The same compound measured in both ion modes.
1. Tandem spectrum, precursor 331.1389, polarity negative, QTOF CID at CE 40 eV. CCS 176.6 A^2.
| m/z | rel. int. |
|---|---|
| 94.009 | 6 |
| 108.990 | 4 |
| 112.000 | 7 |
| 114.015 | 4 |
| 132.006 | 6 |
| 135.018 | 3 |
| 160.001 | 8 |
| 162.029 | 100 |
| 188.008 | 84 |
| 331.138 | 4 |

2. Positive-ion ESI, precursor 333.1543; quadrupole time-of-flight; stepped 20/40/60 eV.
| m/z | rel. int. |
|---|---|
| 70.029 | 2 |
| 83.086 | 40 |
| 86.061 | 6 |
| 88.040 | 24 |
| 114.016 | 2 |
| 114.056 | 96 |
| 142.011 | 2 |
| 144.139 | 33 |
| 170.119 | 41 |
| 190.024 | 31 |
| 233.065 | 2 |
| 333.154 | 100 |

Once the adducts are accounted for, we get 332.1462 from 331.1389 as [M-H]-; 332.1470 from 333.1543 as [M+H]+.
{"formula": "C14H19F3N4O2", "fragments": "from the [M+H]+ precursor, 190.024 C6H3F3N3O+, 170.119 C9H16NO2+, 144.139 C8H18NO+, 114.056 C5H8NO2+, 83.086 C6H11+", "smiles": "CC(C)CC1COCCN1C(=O)Nc1ccc(C(F)(F)F)nn1"}
